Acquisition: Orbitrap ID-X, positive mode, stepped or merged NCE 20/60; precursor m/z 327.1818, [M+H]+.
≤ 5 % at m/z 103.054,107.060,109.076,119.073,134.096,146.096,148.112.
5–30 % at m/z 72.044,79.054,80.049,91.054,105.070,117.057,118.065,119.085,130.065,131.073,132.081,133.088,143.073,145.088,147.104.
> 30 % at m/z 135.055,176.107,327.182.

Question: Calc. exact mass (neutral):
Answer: 326.1743
Question: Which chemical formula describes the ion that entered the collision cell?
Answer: C18H23N4O2+
Question: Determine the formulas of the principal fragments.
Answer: 176.107 C11H14NO+; 135.055 C7H7N2O+; 132.081 C9H10N+; 91.054 C7H7+; 80.049 C5H6N+
Question: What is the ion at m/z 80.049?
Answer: C5H6N+
Question: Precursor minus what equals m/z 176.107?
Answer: C7H9N3O
Question: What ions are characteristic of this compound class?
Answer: 91.054 = benzyl/tropylium
Question: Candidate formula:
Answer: C18H22N4O2
Question: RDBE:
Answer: 10
Question: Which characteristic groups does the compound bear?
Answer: amide, aniline nitrogen, benzene ring, pyridine, morpholine
Question: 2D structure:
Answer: CNc1ccc(C(=O)NCc2cccc(N3CCOCC3)c2)cn1
